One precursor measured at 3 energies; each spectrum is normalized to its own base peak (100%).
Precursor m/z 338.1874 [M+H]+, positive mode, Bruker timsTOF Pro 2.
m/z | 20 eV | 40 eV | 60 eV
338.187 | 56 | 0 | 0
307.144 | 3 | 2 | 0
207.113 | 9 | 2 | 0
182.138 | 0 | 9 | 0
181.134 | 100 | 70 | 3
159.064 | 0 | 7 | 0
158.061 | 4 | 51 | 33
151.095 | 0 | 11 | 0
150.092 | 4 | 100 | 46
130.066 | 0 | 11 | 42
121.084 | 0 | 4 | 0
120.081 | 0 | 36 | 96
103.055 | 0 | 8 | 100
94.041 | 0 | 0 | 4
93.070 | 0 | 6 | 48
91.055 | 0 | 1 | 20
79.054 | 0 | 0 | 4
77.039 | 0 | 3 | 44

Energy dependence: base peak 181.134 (C10H17N2O+) at low CE -> 103.055 (C8H7+) at high CE.
{"formula": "C20H23N3O2", "smiles": "COc1c(C)cnc(CN(C)C(=O)c2cc3ccc(C)cc3[nH]2)c1C"}
